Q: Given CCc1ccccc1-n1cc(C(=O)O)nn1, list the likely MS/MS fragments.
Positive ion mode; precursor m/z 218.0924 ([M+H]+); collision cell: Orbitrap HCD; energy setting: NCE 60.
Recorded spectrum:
intense (30-100%): 89.0385 [C7H5+]; 91.0541 [C7H7+]; 115.0542; 116.0495; 117.0573; 129.0573; 130.0652 | moderate (5-30%): 143.0731
